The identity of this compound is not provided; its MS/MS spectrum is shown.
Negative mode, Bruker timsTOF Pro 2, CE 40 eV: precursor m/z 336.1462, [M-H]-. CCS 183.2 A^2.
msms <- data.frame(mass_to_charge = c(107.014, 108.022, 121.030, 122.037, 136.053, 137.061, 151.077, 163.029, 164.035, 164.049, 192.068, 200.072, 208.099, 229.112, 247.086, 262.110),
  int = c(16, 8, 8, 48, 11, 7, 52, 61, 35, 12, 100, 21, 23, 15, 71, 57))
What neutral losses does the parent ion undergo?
C3H6O2 (C3H6O2 (methyl acetate or propionic acid)) to 262.110
Give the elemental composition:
C17H23NO6
Groups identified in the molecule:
carboxylic acid; amide; methoxy; benzene ring
Best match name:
2-[1-(3-ethoxy-4-methoxyphenyl)-N-(oxan-4-yl)formamido]acetic acid
What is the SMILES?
CCOc1cc(C(=O)N(CC(=O)O)C2CCOCC2)ccc1OC
